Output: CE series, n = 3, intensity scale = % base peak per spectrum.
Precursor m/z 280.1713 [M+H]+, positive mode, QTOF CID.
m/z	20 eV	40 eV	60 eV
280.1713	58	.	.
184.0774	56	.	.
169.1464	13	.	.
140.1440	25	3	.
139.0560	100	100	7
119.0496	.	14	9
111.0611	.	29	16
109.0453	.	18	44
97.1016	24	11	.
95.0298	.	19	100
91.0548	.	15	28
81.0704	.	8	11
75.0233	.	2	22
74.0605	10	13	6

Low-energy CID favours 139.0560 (C8H8FO+), whereas high-energy CID favours 95.0298 (C6H4F+).
{"fragments": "184.0774 C9H11FNO2+; 169.1464 C10H19NO+; 140.1440 C9H18N+; 139.0560 C8H8FO+; 119.0496 C8H7O+; 111.0611 C7H8F+; 109.0453 C7H6F+; 97.1016 C7H13+", "formula": "C16H22FNO2", "smiles": "CC(Oc1ccc(F)cc1)C(=O)NC1CCCCC1C"}
